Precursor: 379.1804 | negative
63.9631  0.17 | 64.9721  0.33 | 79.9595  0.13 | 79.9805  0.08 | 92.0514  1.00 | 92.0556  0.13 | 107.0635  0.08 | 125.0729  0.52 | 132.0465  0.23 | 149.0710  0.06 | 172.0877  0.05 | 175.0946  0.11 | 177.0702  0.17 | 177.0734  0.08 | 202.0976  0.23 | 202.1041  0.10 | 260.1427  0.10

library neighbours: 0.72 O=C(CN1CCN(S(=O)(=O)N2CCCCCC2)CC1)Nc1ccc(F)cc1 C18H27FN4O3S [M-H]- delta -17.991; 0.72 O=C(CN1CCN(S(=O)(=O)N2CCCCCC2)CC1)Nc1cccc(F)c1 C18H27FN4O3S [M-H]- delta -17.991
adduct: [M-H]-
formula: C18H28N4O3S
fragments: 202.0976 C11H12N3O-, 177.0702 C6H13N2O2S-, 132.0465 C8H6NO-, 125.0729 C6H9N2O-, 92.0556 C3H10NS-, 92.0514 C6H6N-, 64.9721 HO2S-, 63.9631 O2S-
smiles: C1CN(S(=O)(=O)N2CCCCCC2)CCN1CC(=O)Nc1ccccc1
instrument: Bruker timsTOF Pro 2
collision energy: 60 eV
ccs: 185.0
